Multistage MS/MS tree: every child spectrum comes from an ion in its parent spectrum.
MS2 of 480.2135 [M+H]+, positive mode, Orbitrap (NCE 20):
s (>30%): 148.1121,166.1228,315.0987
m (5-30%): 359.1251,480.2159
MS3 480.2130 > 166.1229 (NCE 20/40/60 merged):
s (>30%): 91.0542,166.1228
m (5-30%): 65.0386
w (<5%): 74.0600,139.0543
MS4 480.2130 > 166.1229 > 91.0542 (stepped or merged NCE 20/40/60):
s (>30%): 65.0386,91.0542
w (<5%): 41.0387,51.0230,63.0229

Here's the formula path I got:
C26H30N3O6+ -(C16H14N2O5)-> C10H16NO+ -(C3H9NO)-> C7H7+
1. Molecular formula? C26H29N3O6
2. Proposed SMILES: COC(=O)C1=C(C)NC(C)=C(C(=O)OCCN(C)Cc2ccccc2)C1c1cccc([N+](=O)[O-])c1
3. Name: Nicardipine
